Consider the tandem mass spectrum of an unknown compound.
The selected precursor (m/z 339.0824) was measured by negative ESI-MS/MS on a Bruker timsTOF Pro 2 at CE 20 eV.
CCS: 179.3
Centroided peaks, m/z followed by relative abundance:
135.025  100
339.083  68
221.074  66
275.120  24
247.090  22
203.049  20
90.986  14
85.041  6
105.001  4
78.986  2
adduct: [M-H]-
fragments: 275.120 C15H16FN2O2-; 247.090 C13H12FN2O2-; 221.074 C11H10FN2O2-; 203.049 C7H11N2O3S-; 135.025 C8H4FO-; 105.001 C3H5O2S-; 90.986 C2H3O2S-; 85.041 C3H5N2O-
neutral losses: O2S (sulfur dioxide) to 275.120
formula: C15H17FN2O4S
name: N-[2-(1,1-dioxo-1lambda6-thiomorpholin-4-yl)ethyl]-5-fluoro-1-benzofuran-2-carboxamide
smiles: O=C(NCCN1CCS(=O)(=O)CC1)c1cc2cc(F)ccc2o1
